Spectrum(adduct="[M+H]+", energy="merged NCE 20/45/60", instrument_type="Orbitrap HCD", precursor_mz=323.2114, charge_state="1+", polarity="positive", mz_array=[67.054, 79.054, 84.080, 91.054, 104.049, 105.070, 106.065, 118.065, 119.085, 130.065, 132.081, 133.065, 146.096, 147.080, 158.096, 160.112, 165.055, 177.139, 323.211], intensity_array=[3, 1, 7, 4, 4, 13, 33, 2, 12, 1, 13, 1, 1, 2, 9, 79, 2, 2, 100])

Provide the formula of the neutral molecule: C21H26N2O. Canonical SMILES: C(NC(=O)CCc1ccccc1C)C1CCCN1c1ccccc1.
